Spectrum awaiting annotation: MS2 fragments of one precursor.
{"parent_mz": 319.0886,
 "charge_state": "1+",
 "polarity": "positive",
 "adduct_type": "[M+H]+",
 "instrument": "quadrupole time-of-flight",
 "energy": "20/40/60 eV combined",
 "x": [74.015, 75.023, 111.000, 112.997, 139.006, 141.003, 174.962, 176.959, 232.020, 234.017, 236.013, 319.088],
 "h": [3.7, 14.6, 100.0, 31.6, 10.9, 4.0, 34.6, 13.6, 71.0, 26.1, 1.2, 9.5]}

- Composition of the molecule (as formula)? C13H19ClN2O3S
- SMILES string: CCN(CC(=O)NC(C)C)S(=O)(=O)c1ccccc1Cl
